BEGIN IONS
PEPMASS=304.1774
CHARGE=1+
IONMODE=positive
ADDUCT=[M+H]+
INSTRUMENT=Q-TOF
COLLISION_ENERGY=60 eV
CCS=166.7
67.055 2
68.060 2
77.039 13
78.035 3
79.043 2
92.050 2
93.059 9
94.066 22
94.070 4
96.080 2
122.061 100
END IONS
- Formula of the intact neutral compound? C15H21N5O2
- Proposed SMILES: Cc1ccn(C)c1C(=O)N1CCCC(O)(Cn2ccnn2)C1
- What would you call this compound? 1-(1,3-dimethyl-1H-pyrrole-2-carbonyl)-3-[(1H-1,2,3-triazol-1-yl)methyl]piperidin-3-ol
